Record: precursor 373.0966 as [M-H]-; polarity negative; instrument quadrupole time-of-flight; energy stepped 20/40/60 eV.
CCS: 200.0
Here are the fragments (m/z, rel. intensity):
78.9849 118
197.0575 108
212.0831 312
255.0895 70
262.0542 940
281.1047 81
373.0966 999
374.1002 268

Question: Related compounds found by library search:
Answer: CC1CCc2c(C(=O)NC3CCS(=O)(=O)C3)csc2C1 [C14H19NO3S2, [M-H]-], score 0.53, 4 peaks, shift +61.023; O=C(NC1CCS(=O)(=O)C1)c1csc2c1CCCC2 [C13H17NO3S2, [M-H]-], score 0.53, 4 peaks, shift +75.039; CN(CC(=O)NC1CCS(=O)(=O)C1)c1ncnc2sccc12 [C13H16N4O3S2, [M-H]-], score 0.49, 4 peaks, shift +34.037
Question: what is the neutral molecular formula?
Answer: C17H18N4O4S
Question: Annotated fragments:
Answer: 281.1047 C15H13N4O2-; 255.0895 C13H11N4O2-; 212.0831 C12H10N3O-; 78.9849 CH3O2S-
Question: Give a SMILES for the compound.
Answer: Cc1nn(C)c2nc(-c3ccco3)cc(C(=O)NC3CCS(=O)(=O)C3)c12
